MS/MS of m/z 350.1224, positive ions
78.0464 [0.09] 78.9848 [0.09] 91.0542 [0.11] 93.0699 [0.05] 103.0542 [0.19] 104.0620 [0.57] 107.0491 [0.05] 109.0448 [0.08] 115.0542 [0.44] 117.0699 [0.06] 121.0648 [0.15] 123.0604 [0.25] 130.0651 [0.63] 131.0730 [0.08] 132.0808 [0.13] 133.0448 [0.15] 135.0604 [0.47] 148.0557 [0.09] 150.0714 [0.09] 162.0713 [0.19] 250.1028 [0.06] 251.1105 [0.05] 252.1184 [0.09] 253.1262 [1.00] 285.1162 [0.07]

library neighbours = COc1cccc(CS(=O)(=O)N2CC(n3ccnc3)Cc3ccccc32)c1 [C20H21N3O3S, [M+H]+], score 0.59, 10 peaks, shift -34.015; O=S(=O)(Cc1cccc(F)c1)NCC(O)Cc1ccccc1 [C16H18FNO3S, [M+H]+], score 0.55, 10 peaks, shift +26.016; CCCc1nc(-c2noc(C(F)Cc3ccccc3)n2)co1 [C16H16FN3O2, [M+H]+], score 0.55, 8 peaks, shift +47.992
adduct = [M+H]+
candidate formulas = C11H20N5O6P (0.0 ppm), C18H20FNO3S (+0.9 ppm), C18H18ClF2N3 (-1.7 ppm), C12H21FN5O2PS (+3.9 ppm); 40 CHNOPSFCl formulas within 5 ppm
formula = C18H20FNO3S
fragments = 135.0604 C9H8F+; 130.0651 C9H8N+; 123.0604 C8H8F+; 115.0542 C9H7+; 104.0620 C8H8+
rdbe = 9
groups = sulfone, alcohol, tertiary amine, benzene ring, aryl fluoride
smiles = CS(=O)(=O)c1ccc(C(O)CN2CCc3ccc(F)cc3C2)cc1
instrument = Orbitrap ID-X
collision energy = NCE 60%
